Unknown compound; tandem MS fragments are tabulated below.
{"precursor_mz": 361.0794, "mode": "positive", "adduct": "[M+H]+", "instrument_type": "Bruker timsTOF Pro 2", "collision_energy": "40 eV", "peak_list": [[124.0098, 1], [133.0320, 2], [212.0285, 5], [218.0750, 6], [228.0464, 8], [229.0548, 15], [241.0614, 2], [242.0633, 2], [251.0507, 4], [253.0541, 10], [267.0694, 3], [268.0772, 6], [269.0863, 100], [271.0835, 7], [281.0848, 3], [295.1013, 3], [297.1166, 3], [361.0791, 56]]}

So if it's [M+H]+, the molecule itself is 361.0794 - 1.0073 = 360.0721 Da.
Formula: C16H16N4O2S2, +1.8 ppm, RDBE 11 (one of 140 candidates at 10 ppm).
Reading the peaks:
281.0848 C15H13N4S+, loss of CH4O2S
269.0863 C14H13N4S+, loss of C2H4O2S
267.0694 C14H11N4S+, loss of C2H6O2S
253.0541 C13H9N4S+, loss of C3H8O2S
229.0548 C11H9N4S+, loss of C5H8O2S
218.0750 C11H12N3S+, loss of C5H5NO2S
212.0285 C11H6N3S+, loss of C5H11NO2S
Assign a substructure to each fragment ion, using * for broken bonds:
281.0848 *CCC(*)CNc1nc(-c2ccccn2)nc2sccc12
269.0863 *CC(*)CNc1nc(-c2ccccn2)nc2sccc12
267.0694 *CC(*)CNc1nc(-c2ccccn2)nc2sccc12
253.0541 *C(*)CNc1nc(-c2ccccn2)nc2sccc12
Compound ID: 2-({[2-(pyridin-2-yl)thieno[2,3-d]pyrimidin-4-yl]amino}methyl)-1lambda6-thiolane-1,1-dione; molecular formula C16H16N4O2S2; SMILES O=S1(=O)CCCC1CNc1nc(-c2ccccn2)nc2sccc12
